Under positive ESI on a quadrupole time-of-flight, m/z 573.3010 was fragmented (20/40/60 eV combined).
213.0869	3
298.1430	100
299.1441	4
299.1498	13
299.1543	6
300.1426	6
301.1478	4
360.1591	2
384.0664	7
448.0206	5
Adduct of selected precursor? [2M+Na]+. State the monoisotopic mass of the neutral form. 275.1555. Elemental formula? C13H25NO3S. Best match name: N-(3,4-dimethylcyclohexyl)-2-methyloxolane-3-sulfonamide. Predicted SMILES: CC1CCC(NS(=O)(=O)C2CCOC2C)CC1C.
